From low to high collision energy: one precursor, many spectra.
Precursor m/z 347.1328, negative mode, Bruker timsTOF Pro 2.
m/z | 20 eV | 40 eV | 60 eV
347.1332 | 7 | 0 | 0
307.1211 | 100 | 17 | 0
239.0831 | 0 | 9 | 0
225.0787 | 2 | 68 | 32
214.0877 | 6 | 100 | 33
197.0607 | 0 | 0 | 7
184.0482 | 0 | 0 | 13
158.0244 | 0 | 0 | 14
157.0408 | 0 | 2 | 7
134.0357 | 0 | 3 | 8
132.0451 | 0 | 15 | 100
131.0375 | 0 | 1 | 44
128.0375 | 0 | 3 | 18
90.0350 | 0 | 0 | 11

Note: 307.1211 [C17H15N4O2-] is the top peak at low CE, replaced by 132.0451 [C8H6NO-] once the energy is high.
Which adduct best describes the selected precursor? [M-H]-. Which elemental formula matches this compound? C17H18F2N4O2. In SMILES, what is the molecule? Cc1[nH]nc(C(F)F)c1NC(=O)c1cccc(NC(=O)C2CC2C)c1.
